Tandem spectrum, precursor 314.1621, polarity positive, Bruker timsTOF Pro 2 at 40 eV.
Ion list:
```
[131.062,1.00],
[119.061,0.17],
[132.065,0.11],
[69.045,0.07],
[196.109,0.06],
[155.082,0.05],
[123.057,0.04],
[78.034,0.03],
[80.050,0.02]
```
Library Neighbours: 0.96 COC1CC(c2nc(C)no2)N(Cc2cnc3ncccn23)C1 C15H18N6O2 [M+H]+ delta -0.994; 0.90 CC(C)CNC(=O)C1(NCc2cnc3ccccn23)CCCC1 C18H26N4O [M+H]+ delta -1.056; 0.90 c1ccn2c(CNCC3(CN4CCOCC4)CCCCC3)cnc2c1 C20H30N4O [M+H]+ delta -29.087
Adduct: [M+H]+
Candidate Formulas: C16H19N5O2 (+3.0 ppm), C11H25FN3O4P (-5.9 ppm), C13H20F5N3 (-9.3 ppm); 27 CHNOPSFCl formulas within 10 ppm
Formula: C16H19N5O2
Fragments: 196.109 C9H14N3O2+; 155.082 C7H11N2O2+; 131.062 C8H7N2+; 119.061 C7H7N2+; 69.045 C3H5N2+
Smiles: COC1CC(c2nc(C)no2)N(Cc2cnc3ccccn23)C1
